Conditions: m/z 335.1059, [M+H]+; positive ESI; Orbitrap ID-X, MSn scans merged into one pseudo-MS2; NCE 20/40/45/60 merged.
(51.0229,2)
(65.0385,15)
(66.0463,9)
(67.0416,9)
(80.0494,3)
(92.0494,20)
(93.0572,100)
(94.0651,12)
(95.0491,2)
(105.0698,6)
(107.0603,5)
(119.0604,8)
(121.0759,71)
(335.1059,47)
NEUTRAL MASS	334.0987
FORMULA	C16H18N2O4S
PRECURSOR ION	C16H19N2O4S+
SMILES	CCc1ccccc1S(=O)(=O)N(CC(=O)O)Cc1cccnc1
